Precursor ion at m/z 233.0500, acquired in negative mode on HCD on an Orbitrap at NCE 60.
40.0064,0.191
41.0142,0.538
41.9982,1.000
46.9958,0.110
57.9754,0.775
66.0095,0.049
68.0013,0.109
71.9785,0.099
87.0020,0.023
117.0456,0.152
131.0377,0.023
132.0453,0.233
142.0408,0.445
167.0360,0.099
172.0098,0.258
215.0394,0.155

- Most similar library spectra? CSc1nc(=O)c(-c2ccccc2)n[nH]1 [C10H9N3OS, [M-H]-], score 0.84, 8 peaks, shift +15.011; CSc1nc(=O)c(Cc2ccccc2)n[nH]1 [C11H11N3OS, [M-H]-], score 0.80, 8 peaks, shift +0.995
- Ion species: [M-H]-
- Formula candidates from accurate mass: C10H10N4OS (-1.1 ppm), C11H16Cl2O (-2.3 ppm), C4H13Cl2FN6 (+4.3 ppm), C6H13ClF2N2O3 (-4.3 ppm), C9H14O5S (+4.6 ppm); 11 CHNOPSFCl formulas within 5 ppm
- So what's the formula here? C10H10N4OS
- Which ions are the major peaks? 215.0394 C10H7N4S-, 167.0360 C9H3N4-, 142.0408 C8H4N3-, 46.9958 CH3S-, 41.9982 CNO-
- What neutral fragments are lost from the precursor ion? H2O (water) to 215.0394
- Which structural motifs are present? aniline nitrogen, thioether, benzene ring
- Which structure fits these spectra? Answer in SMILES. CSc1nc(=O)c(-c2ccccc2N)n[nH]1
